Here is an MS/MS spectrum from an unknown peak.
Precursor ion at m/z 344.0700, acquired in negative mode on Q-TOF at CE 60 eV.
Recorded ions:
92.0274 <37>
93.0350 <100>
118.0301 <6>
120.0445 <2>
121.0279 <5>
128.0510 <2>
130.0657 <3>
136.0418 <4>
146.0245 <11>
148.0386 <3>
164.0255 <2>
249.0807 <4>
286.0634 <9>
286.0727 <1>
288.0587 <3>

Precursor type [M-H]-; M(neutral) = 344.0700 + 1.0073 = 345.0773 Da.
Taking C18H16ClNO4 from the 92 candidates at 10 ppm (+1.4 ppm error, RDBE 11).
Explaining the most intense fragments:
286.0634 C16H13ClNO2-, loss of C2H2O2
249.0807 C16H11NO2-, loss of C2H4ClO2
146.0245 C8H4NO2-, loss of C10H11ClO2
136.0418 C7H6NO2-, loss of C11H9ClO2
121.0279 C7H5O2-, loss of C11H10ClNO2
118.0301 C7H4NO-, loss of C11H11ClO3
93.0350 C6H5O-, loss of C12H10ClNO3
We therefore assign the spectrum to O=C(O)COc1cccc(C(=O)N2CCc3c(Cl)cccc3C2)c1, a compound of formula C18H16ClNO4.
